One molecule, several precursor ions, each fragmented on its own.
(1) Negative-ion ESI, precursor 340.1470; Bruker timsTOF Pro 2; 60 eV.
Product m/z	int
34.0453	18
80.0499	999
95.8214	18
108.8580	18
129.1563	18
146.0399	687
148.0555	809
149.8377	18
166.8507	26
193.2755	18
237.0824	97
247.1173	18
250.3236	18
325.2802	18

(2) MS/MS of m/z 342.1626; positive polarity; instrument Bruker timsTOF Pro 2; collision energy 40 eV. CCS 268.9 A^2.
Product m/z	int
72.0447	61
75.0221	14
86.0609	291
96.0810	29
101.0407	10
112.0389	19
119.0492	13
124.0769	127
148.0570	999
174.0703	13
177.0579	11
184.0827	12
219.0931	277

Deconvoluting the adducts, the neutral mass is 341.1543 from 340.1470 as [M-H]-; 341.1553 from 342.1626 as [M+H]+.
- Which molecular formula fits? C19H20FN3O2
- Major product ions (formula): from the [M+H]+ precursor, 219.0931 C12H12FN2O+, 148.0570 C9H7FN+, 86.0609 C4H8NO+, 72.0447 C3H6NO+
- Assigned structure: Cn1cccc1C1COCCN1C(=O)Cc1c[nH]c2cc(F)ccc12
